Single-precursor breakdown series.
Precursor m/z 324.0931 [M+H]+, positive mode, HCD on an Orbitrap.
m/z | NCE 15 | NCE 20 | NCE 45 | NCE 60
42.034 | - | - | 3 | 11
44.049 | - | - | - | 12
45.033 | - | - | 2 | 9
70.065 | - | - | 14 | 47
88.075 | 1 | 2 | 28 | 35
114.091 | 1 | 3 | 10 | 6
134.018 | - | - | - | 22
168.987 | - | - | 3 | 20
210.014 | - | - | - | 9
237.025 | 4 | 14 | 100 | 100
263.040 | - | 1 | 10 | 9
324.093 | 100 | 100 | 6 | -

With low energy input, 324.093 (C15H19ClN3OS+) is the prominent product ion; with high energy input, 237.025 (C11H10ClN2S+) is.
Interpreted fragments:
237.025 C11H10ClN2S+, 114.091 C6H12NO+, 88.075 C4H10NO+, 70.065 C4H8N+, 44.049 C2H6N+, 42.034 C2H4N+
What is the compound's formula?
C15H18ClN3OS
Compound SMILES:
OCCN1CCN(c2nc(-c3ccc(Cl)cc3)cs2)CC1
